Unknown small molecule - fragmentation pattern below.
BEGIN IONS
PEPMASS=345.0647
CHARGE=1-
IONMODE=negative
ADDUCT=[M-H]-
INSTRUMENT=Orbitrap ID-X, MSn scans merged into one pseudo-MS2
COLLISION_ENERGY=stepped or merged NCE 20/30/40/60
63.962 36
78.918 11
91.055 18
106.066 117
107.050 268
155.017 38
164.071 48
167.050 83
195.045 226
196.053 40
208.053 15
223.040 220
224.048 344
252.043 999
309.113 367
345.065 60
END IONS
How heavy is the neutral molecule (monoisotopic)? 346.0720
Composition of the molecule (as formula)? C17H15ClN2O4
Sum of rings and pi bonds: 11
Functional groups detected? amide, benzene ring, aryl chloride
Any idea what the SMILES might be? Cc1ccc(OCC(=O)NN=Cc2cc3c(cc2Cl)OCO3)cc1
